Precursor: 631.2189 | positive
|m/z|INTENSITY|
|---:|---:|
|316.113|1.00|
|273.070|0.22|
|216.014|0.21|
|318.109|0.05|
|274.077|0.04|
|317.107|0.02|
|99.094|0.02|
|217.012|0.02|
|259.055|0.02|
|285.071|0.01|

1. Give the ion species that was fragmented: [2M+H]+
2. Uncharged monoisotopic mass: 315.1053
3. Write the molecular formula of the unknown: C13H18FN3O3S
4. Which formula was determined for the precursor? C26H37F2N6O6S2+
5. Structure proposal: CNS(=O)(=O)c1ccc(F)c(C(=O)N2CCN(C)CC2)c1
6. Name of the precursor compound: 4-fluoro-N-methyl-3-(4-methylpiperazine-1-carbonyl)benzene-1-sulfonamide
7. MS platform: Bruker timsTOF Pro 2
8. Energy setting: stepped 20/40/60 eV
9. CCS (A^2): 237.5
